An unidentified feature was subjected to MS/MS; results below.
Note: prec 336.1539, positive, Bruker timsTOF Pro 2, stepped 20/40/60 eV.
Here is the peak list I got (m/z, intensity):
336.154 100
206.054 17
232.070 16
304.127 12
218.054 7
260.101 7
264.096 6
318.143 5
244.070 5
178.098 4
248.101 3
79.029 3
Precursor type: [M+H]+
MONOISOTOPIC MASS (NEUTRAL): 335.1457
Chemical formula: C14H20F3N3O3
Functional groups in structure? methoxy; morpholine; trifluoromethyl
Inferred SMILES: COCC1CN(c2ccc(OCC(F)(F)F)nn2)CC(C)(C)O1
Compound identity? 6-(methoxymethyl)-2,2-dimethyl-4-[6-(2,2,2-trifluoroethoxy)pyridazin-3-yl]morpholine
